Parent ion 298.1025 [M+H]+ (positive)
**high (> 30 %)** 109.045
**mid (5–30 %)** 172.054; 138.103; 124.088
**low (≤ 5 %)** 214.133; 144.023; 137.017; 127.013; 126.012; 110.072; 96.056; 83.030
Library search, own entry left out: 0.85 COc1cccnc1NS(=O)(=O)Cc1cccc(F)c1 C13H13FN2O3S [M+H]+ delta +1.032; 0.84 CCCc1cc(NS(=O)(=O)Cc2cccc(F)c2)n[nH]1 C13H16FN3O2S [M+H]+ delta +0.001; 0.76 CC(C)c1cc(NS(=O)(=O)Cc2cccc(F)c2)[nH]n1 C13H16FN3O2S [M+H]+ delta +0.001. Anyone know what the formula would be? C13H16FN3O2S. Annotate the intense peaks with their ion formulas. 109.045 C7H6F+. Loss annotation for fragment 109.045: C6H11N3O2S. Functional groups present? sulfonamide; benzene ring; pyrazole; aryl fluoride. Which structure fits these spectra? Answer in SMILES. CCc1[nH]nc(NS(=O)(=O)Cc2ccc(F)cc2)c1C. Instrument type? Bruker timsTOF Pro 2. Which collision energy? 40 eV. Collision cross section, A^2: 161.9.
